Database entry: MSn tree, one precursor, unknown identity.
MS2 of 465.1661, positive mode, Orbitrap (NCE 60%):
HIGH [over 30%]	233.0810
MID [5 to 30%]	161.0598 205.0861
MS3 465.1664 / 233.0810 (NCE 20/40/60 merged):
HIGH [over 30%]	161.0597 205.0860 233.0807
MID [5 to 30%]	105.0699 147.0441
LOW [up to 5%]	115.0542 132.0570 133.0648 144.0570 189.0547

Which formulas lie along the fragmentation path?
C25H25N2O7+, minus C12H12N2O3 gives C13H13O4+
{"adduct": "[M+H]+", "formula": "C25H24N2O7", "class": "Organic acids and derivatives > Carboxylic acids and derivatives", "smiles": "COc1cc2oc(=O)c(CC(=O)NC(Cc3c[nH]c4ccccc34)C(=O)O)c(C)c2cc1OC"}
